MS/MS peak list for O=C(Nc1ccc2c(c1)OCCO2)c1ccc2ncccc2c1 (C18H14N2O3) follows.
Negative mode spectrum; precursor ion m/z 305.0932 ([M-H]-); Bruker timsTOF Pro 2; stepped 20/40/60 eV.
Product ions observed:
305.0940	100	C18H13N2O3-
277.0625	87	C16H9N2O3-
249.0674	33	C15H9N2O2-
275.0829	12	C17H11N2O2-
221.0721	6
248.0595	3	C15H8N2O2-
128.0506	3	C9H6N-
123.0088	2
121.0167	2	C6H3NO2-
149.0120	2	C7H3NO3-
